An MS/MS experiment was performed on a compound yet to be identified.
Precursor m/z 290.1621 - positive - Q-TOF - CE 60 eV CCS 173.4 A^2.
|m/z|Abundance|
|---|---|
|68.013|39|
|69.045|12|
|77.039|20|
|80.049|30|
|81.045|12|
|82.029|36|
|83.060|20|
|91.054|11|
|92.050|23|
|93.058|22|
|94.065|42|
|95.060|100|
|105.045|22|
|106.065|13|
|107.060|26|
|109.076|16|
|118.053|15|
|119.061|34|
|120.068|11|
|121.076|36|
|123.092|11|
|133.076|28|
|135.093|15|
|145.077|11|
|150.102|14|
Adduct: [M+H]+
Formula: C14H19N5O2
Smiles: n1cc(C2CCN(c3cc(O)nc(COC)n3)C2)cn1C
